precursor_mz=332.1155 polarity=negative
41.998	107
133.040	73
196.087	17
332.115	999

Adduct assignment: [M-H]-. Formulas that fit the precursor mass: C18H15N5O2 (+0.6 ppm), C10H19N7O4S (+2.6 ppm), C9H24ClN5O4S (-2.9 ppm); 29 CHNOPSFCl formulas within 5 ppm. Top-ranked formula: C18H15N5O2. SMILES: Cc1ccn(-c2cccc(NC(=O)c3cc(-c4ccoc4)n[nH]3)c2)n1. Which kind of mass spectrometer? Orbitrap ID-X. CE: NCE 20.
